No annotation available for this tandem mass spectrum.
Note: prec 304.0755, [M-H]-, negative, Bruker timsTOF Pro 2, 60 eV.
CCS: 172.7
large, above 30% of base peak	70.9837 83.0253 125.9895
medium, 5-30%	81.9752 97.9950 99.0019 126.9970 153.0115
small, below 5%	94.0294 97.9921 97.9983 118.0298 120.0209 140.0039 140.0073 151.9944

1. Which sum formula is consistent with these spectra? C14H15N3O3S
2. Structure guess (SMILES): CC(=O)Nc1nc(C(=O)N(Cc2ccco2)C2CC2)cs1
